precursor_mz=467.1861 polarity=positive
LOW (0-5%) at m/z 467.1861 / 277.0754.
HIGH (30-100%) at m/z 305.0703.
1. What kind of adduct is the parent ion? [M+H]+
2. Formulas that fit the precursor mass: C23H26N6O3S (+0.2 ppm), C31H22N4O (-1.2 ppm), C23H29ClF2N4S (+4.0 ppm), C19H34N2O7S2 (-4.1 ppm); 137 CHNOPSFCl formulas within 5 ppm
3. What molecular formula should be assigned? C23H26N6O3S
4. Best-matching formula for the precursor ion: C23H27N6O3S+
5. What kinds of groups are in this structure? amide, aniline nitrogen, thioether, benzene ring, piperazine, pyrimidine
6. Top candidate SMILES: n1(C)c(=O)n(C)c(=O)c2c(SCC(=O)N3CCN(c4ccccc4)CC3)nc(C3CC3)nc21
7. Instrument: Orbitrap ID-X
8. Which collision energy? 20% (normalized)
